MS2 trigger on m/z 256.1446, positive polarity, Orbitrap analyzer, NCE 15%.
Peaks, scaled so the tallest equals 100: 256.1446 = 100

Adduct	[M+H]+
Formula	C15H17N3O
